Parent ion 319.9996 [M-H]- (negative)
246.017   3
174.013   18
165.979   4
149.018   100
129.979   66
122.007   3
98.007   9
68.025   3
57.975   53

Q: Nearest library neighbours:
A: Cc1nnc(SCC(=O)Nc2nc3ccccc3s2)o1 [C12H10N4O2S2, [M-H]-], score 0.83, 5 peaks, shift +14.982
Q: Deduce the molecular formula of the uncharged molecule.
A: C13H11N3OS3
Q: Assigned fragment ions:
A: 149.018 C7H5N2S-; 129.979 C4H4NS2-; 57.975 CNS-
Q: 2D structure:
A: c1cccc2sc(NC(=O)CSc3nc(C)cs3)nc12
Q: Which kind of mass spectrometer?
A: Orbitrap ID-X
Q: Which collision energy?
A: NCE 60
